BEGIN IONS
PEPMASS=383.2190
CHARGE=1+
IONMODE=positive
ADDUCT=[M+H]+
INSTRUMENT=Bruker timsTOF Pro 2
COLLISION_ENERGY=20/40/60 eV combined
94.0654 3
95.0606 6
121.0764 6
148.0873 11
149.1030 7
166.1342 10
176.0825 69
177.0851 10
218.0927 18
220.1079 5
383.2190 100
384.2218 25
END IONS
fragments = 220.1079 C11H14N3O2+, 218.0927 C11H12N3O2+, 176.0825 C9H10N3O+, 166.1342 C9H16N3+, 148.0873 C8H10N3+, 121.0764 C7H9N2+, 95.0606 C5H7N2+, 94.0654 C6H8N+
formula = C20H26N6O2
rdbe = 11
smiles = C1CCC(c2cnn(C)c2)CN1C(=O)CCc1c(C)nc2cc(O)nn2c1C
